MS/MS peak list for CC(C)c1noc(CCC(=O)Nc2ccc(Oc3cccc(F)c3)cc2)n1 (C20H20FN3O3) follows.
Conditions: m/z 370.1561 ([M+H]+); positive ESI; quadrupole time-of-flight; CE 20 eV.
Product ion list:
100.0397:3 125.0350:100 167.0820:64 204.0816:6 286.0875:19 310.0986:2 352.1455:14 370.1566:47
